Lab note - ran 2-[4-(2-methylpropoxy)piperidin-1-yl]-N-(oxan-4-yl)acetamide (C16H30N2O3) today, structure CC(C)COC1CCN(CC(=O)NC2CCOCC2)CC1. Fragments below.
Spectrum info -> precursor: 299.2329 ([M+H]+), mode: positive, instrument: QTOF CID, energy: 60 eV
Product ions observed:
above 30% of base peak: 96.082 [C6H10N+]; 98.097 [C6H12N+]; 114.092 [C6H12NO+]. 5-30%: 68.051 [C4H6N+]; 70.066 [C4H8N+]; 71.050 [C4H7O+]; 80.050 [C5H6N+]; 81.059 [C5H7N+]; 82.066 [C5H8N+]; 84.082 [C5H10N+]; 94.066 [C6H8N+]. below 5%: 67.055 [C5H7+]; 69.071 [C5H9+]; 83.050 [C5H7O+]; 85.066 [C5H9O+]; 124.076 [C7H10NO+].
CCS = 185.1
